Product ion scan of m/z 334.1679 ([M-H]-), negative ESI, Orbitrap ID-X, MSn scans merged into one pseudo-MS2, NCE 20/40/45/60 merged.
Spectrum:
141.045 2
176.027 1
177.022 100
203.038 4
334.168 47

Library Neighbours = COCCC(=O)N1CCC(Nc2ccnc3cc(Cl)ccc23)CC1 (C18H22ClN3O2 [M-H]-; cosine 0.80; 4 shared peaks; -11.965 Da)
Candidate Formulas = C13H26ClF4N3 (+0.1 ppm), C19H21N5O (+1.7 ppm), C16H22FN5O2 (-1.7 ppm), C15H26FNO6 (+2.3 ppm), C18H26ClN3O (-3.8 ppm); 14 CHNOPSFCl formulas within 5 ppm
Formula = C18H26ClN3O
Fragments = 203.038 C11H8ClN2-; 177.022 C9H6ClN2-
Smiles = CCN(CCO)CCCC(C)Nc1ccnc2cc(Cl)ccc12
Name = Hydroxychloroquine
